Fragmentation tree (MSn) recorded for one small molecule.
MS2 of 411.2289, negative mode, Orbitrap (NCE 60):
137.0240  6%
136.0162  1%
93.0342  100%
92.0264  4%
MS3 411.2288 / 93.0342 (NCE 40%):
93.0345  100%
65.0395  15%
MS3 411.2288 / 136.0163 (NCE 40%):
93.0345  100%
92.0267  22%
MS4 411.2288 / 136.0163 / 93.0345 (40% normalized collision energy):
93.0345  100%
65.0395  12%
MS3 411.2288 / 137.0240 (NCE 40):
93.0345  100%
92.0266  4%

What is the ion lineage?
C24H31N2O4-, minus C18H26N2O3 gives C6H5O-
C24H31N2O4-, minus C17H27N2O gives C7H4O3-
C24H31N2O4-, minus C17H26N2O gives C7H5O3-
Adduct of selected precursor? [M-H]-. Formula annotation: C24H32N2O4. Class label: Benzoic acids and derivatives. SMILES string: O=C(NC1CCC(Oc2ccc(C(=O)O)cc2)CC1)NC12CC3CC(CC(C3)C1)C2. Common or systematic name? trans-AUCB.
